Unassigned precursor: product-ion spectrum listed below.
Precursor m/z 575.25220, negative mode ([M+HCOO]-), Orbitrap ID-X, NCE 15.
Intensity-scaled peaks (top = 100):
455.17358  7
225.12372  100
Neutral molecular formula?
C27H38N4O5S
Proposed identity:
(S,R,S)-AHPC-Boc
Assigned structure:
Cc1ncsc1-c1ccc(CNC(=O)C2CC(O)CN2C(=O)C(NC(=O)OC(C)(C)C)C(C)(C)C)cc1
